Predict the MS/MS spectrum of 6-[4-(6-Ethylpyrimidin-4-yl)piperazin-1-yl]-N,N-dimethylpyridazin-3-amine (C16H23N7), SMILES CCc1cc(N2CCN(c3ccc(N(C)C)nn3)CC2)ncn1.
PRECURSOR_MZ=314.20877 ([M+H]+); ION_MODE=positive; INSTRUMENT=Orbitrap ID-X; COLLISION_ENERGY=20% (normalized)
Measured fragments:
mz | 314.20880 | 150.10255 | 165.11353 | 191.12906
Intensity | 100 | 10 | 9 | 4
